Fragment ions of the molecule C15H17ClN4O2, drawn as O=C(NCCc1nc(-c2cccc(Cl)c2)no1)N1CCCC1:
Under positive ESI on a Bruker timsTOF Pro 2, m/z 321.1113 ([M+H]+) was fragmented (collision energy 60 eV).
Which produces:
       mz intensity annotation
=============================
  69.0342         2    C4H5O+
  70.0297         6   C3H4NO+
  70.0657         5    C4H8N+
  72.0812        22   C4H10N+
  98.0604       100   C5H8NO+
 111.0001        30   C6H4Cl+
 115.0871         3 C5H11N2O+
 139.0063         2
 153.0222        13 C7H6ClN2+
 179.0010         4 C8H4ClN2O+
